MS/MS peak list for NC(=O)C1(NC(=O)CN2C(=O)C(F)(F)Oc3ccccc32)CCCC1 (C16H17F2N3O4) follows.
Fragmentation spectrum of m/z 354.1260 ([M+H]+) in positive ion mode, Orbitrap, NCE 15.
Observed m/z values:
strong (>30%): 84.0806 [C5H10N+] 276.1205 309.1044 [C15H15F2N2O3+]
medium (5-30%): 59.0603 [C2H7N2+] 337.0993 [C16H15F2N2O4+]
weak (<5%): 226.0310 [C10H6F2NO3+]
